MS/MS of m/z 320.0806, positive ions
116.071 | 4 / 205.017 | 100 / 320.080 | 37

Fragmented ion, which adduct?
[M+H]+
Neutral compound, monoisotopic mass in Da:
319.0724
What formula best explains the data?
C15H14ClN3O3
Precursor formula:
C15H15ClN3O3+
Best-matching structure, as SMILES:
O=C(O)C1CCN(C(=O)c2c[nH]nc2-c2ccccc2Cl)C1
Best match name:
1-[3-(2-chlorophenyl)-1H-pyrazole-4-carbonyl]pyrrolidine-3-carboxylic acid
Which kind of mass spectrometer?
Bruker timsTOF Pro 2
Collision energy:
20 eV
CCS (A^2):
168.8
